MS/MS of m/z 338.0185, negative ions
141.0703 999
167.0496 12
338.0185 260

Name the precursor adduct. [M-H]-
Calculate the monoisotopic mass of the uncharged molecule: 339.0259
Molecular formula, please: C18H14BrNO
What's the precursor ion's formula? C18H13BrNO-
What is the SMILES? O=C(Cc1ccc2ccccc2c1)Nc1cccc(Br)c1
Name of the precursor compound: N-(3-bromophenyl)-2-(2-naphthyl)acetamide
Instrument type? Orbitrap ID-X
CE: NCE 20
